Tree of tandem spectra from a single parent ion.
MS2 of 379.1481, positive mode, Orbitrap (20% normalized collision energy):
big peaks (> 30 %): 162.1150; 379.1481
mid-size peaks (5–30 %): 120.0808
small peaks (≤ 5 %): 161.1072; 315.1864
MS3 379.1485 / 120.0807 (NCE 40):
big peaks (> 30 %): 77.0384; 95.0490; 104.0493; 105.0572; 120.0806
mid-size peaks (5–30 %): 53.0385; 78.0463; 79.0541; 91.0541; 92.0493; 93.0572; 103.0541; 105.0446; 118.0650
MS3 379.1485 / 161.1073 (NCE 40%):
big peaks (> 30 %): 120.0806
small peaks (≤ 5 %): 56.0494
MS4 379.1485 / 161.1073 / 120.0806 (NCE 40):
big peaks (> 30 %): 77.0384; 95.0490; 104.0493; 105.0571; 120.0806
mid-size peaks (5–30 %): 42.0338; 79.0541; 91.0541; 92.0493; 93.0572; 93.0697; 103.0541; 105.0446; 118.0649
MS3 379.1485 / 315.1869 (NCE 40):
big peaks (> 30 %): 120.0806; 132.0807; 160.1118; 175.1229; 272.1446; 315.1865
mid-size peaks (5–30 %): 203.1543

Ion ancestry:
C19H24FN2O3S+, minus C11H14FNO3S gives C8H10N+
C19H24FN2O3S+, minus C9H11FO3S gives C10H13N2+, minus C2H3N gives C8H10N+
Q: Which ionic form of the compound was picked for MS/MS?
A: [M+H]+
Q: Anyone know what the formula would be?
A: C19H23FN2O3S
Q: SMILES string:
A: O=S(=O)(CCCOc1ccc(F)cc1)N1CCN(c2ccccc2)CC1
